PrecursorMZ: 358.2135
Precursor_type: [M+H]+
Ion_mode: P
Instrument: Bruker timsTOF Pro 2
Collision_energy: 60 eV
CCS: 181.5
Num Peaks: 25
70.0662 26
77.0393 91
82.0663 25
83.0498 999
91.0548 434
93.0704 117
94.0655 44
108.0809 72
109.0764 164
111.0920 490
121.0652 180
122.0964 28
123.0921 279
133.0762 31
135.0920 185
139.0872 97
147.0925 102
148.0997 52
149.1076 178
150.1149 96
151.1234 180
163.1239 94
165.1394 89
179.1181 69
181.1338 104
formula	C20H27N3O3
smiles	C1(CNC(=O)COc2ccc(C)cc2)CCOC1c1c(C)nn(C)c1C
name	2-(4-methylphenoxy)-N-{[(2S,3R)-2-(1,3,5-trimethyl-1H-pyrazol-4-yl)oxolan-3-yl]methyl}acetamide
